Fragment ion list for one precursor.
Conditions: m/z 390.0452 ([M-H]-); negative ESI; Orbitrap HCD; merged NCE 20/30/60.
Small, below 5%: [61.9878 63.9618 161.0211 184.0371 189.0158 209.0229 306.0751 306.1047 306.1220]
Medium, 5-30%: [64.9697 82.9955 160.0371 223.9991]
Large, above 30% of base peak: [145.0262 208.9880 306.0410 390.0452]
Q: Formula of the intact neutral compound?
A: C16H16F3NO3S2
Q: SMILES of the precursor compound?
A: O=S(=O)(NCC(O)(c1cccs1)C1CC1)c1cccc(C(F)(F)F)c1
